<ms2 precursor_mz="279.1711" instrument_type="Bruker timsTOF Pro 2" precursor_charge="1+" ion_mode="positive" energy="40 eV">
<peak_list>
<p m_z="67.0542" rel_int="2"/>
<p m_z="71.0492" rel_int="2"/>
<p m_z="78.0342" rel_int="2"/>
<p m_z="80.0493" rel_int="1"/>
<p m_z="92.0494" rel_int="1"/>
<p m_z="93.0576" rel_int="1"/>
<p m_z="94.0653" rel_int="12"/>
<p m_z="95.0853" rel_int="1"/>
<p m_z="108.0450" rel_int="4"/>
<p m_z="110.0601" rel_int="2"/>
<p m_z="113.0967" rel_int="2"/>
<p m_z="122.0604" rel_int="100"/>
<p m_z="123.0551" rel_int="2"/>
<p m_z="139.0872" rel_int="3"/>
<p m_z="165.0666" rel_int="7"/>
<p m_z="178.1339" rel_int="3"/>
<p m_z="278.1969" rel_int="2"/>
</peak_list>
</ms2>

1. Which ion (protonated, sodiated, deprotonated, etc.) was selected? [M+H]+
2. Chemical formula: C15H22N2O3
3. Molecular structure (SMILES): CCC1OCCCC1C(=O)NCc1ccc(OC)nc1
